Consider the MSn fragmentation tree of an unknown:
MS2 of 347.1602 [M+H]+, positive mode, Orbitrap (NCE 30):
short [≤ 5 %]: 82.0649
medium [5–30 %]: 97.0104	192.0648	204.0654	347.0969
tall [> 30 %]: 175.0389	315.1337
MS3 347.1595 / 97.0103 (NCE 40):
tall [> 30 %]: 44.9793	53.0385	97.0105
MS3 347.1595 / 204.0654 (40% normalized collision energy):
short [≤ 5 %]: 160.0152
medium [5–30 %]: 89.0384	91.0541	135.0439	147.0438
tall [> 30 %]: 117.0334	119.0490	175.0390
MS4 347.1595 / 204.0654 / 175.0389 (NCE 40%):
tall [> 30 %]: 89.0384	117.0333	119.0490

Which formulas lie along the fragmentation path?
C18H23N2O5+, minus C7H13NO2 gives C11H10NO3+, minus CH3N gives C10H7O3+
1. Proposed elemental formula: C18H22N2O5
2. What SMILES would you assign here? COC(=O)N1CCC(CNC(=O)c2cc3cccc(OC)c3o2)CC1
